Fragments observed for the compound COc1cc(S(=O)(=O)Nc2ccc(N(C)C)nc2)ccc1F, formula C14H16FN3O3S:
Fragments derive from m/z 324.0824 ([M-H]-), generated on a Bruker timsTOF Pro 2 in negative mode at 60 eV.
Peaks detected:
5-30%: [89.003 [C6HO-] 90.010 120.056 [C6H6N3-] 121.064 228.058 229.064]
30-100%: [110.017 125.041 [C7H6FO-]]
Ion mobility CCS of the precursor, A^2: 185.9
